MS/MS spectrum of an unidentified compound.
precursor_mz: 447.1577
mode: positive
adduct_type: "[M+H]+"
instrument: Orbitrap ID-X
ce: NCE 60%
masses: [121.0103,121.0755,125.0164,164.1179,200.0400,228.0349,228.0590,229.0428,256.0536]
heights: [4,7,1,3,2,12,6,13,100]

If [M+H]+ is correct, the neutral compound is 447.1577 - 1.0073 = 446.1504 Da.
5 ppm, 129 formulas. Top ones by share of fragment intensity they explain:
C21H21F3N6S +0.8 ppm, 100%
C23H27FN2O2S2 +1.4 ppm, 98%
C23H22N6O2S -4.6 ppm, 100%
C23H22N6O2S or C21H21F3N6S? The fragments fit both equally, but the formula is C23H22N6O2S (-4.6 ppm, RDBE 16).
Fragment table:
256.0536 C13H10N3OS+, loss of C10H13N3O
228.0590 C12H10N3S+, loss of C11H13N3O2
164.1179 C9H14N3+, loss of C14H9N3O2S
121.0755 C7H9N2+, loss of C16H14N4O2S
For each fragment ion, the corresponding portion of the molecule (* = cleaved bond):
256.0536 *Cn1nc(C)c2sc(-c3ccccc3)nc2c1=O
164.1179 *N1CCN(c2ccccn2)CC1
Conclusion: 7-METHYL-5-{2-OXO-2-[4-(PYRIDIN-2-YL)PIPERAZIN-1-YL]ETHYL}-2-PHENYL-4H,5H-[1,3]THIAZOLO[4,5-D]PYRIDAZIN-4-ONE, C23H22N6O2S, Cc1nn(CC(=O)N2CCN(c3ccccn3)CC2)c(=O)c2nc(-c3ccccc3)sc12.
Other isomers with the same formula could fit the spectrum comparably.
